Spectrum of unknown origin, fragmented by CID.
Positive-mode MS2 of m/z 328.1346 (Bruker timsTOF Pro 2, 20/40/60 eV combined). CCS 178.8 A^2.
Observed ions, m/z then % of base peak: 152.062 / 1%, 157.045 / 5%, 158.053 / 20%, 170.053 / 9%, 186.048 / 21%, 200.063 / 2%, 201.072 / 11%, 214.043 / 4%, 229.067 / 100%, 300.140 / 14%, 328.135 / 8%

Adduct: [M+H-NH3]+
Neutral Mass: 344.1536
Formula: C19H21FN2O3
Rdbe: 10
Groups: amide, methoxy, benzene ring, aryl fluoride
Smiles: COc1ccc(-c2ccc(C(=O)NCC(C)(C)C(N)=O)c(F)c2)cc1
